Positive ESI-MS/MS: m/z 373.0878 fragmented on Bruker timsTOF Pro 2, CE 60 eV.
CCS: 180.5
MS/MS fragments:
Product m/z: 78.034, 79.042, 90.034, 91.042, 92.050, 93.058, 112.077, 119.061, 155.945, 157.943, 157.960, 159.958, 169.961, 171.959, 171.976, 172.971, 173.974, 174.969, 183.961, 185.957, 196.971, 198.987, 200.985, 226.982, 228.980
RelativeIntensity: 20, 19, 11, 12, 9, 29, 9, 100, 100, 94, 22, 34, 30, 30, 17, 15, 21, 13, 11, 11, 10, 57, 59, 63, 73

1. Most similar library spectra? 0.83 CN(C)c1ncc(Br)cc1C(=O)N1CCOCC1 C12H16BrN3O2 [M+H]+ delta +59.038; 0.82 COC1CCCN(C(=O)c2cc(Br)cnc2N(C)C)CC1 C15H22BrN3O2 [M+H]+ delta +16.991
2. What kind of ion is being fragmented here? [M+H]+
3. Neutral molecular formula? C14H21BrN4O3
4. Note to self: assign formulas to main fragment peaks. 226.982 C8H8BrN2O+; 198.987 C7H8BrN2+; 169.961 C6H5BrN+; 157.960 C5H5BrN+; 155.945 C5H3BrN+; 119.061 C7H7N2+; 93.058 C6H7N+; 78.034 C5H4N+
5. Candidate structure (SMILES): CN(C)c1ncc(Br)cc1C(=O)NCC1(CO)COCCN1
6. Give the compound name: 5-bromo-2-(dimethylamino)-N-{[3-(hydroxymethyl)morpholin-3-yl]methyl}pyridine-3-carboxamide
